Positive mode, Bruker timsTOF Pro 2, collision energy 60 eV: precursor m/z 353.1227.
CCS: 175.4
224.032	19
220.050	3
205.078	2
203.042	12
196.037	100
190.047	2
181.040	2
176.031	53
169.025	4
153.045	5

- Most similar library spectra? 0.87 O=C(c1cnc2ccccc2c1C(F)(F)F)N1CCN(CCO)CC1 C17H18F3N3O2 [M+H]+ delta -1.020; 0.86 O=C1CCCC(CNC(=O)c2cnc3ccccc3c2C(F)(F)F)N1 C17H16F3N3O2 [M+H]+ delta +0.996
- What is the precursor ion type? [M+H]+
- Possible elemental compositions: C16H15F3N4O2 (+2.0 ppm), C14H20N6OS2 (+4.0 ppm), C15H19F3O6 (+5.8 ppm), C11H24ClF2N2O4P (+6.8 ppm), C15H25FO4S2 (-6.8 ppm); 94 CHNOPSFCl formulas within 10 ppm
- What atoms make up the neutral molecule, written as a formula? C16H15F3N4O2
- Detected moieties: amide; urea; benzene ring; pyridine; pyrrolidine; trifluoromethyl
- Name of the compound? N-(1-carbamoylpyrrolidin-3-yl)-4-(trifluoromethyl)quinoline-3-carboxamide
- In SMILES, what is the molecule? c1(C(F)(F)F)c(C(=O)NC2CCN(C(N)=O)C2)cnc2ccccc12
